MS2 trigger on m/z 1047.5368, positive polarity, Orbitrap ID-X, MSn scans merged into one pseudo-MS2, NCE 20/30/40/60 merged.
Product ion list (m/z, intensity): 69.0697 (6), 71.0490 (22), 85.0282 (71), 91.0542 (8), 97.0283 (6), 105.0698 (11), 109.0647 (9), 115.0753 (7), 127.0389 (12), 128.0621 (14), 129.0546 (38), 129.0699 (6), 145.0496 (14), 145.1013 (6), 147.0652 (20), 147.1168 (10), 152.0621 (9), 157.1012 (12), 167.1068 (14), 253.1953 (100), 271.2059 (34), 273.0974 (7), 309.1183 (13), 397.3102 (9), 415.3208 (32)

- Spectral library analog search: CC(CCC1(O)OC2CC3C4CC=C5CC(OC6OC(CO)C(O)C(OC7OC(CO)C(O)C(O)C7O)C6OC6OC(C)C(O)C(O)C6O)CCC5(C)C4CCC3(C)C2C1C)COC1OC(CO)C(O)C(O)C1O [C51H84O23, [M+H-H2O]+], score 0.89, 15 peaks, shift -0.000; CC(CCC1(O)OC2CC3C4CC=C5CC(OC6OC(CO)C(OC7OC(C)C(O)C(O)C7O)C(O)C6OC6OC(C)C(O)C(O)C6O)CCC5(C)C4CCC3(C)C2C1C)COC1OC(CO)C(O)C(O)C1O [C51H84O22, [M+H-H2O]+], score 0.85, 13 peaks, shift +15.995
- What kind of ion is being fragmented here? [M+H-H2O]+
- What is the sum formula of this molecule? C51H84O23
- Diagnostic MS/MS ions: 69.0697 = prenyl cation
- Top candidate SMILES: CC(CCC1(O)OC2CC3C4CC=C5CC(OC6OC(CO)C(OC7OC(CO)C(O)C(O)C7O)C(O)C6OC6OC(C)C(O)C(O)C6O)CCC5(C)C4CCC3(C)C2C1C)COC1OC(CO)C(O)C(O)C1O
- State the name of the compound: Protodeltonin
- Known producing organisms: Balanites aegyptiaca, Trigonella foenum-graecum and others
